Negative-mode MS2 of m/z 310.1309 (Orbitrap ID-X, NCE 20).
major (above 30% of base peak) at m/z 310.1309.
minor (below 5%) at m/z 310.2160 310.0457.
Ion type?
[M-H]-
exact_mass_neutral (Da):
311.1382
Identify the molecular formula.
C16H17N5O2
Elemental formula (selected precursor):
C16H16N5O2-
